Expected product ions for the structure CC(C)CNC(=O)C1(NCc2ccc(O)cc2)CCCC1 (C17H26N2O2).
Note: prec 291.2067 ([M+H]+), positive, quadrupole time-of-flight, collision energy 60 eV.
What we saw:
67.0544	5
77.0388	45
79.0545	9
84.0810	46
107.0495	100
CCS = 177.5
